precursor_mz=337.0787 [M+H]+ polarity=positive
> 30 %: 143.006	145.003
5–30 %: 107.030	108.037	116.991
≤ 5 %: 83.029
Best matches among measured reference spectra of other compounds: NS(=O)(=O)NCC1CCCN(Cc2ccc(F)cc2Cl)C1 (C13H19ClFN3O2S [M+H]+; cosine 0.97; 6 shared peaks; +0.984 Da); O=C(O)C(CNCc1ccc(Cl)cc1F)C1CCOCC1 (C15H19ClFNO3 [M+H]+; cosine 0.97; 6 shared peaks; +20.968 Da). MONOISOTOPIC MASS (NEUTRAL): 336.0711. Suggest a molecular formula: C13H18ClFN2O3S. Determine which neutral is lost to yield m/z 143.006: C6H14N2O3S. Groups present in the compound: amide; sulfonamide; benzene ring; aryl fluoride; aryl chloride. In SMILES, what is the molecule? CC(C)(C)NC(=O)CNS(=O)(=O)Cc1ccc(F)c(Cl)c1. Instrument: Bruker timsTOF Pro 2. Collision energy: 60 eV. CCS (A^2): 175.8.
